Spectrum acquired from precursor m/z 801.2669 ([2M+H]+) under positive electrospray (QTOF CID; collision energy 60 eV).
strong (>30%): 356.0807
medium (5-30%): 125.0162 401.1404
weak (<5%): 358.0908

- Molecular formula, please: C20H21ClN4O3
- Can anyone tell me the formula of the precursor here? C40H43Cl2N8O6+
- For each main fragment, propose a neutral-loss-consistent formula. 125.0162 C7H6Cl+
- Rings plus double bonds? 12
- Which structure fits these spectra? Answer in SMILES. CN(C)CCN(Cc1ccc(Cl)cc1)C(=O)c1ccc2[nH]c(=O)c(=O)[nH]c2c1
